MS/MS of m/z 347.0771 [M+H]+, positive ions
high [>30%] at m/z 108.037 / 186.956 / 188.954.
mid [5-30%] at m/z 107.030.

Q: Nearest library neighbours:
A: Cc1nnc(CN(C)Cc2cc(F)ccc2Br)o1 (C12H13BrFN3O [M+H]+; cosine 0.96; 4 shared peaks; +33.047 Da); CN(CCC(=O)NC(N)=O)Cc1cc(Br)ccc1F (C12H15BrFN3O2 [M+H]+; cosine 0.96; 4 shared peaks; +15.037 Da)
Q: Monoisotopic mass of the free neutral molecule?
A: 346.0692
Q: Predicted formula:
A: C14H20BrFN2O2
Q: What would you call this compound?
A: 2-{[(5-bromo-2-fluorophenyl)methyl](2-hydroxyethyl)amino}-N-(propan-2-yl)acetamide
Q: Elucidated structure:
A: CC(C)NC(=O)CN(CCO)Cc1cc(Br)ccc1F
Q: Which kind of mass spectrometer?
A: Bruker timsTOF Pro 2
Q: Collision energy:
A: 60 eV
Q: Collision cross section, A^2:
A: 170.9
